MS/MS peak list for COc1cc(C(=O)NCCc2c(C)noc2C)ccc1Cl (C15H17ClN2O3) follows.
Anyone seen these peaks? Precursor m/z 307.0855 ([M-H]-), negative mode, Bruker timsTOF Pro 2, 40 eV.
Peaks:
INTENSE: 110.062	141.010
MODERATE: 69.036	83.052	92.051	94.030	108.046	180.993	182.001	184.015	291.055
FAINT: 119.051
CCS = 176.5
